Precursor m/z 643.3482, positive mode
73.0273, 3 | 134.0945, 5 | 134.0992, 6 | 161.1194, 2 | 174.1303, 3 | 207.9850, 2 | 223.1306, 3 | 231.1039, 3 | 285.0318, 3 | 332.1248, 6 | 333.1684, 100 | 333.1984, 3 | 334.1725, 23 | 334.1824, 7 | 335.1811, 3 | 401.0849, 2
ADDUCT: [2M+Na]+
FORMULA: C18H22N4O
FRAGMENTS: 333.1684 C18H22N4NaO+
RDBE: 10
SMILES: CCC1CN(C)c2ccccc2CN1C(=O)c1cnc(C)cn1
INSTRUMENT: Bruker timsTOF Pro 2
COLLISION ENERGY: 60 eV
CCS: 248.9
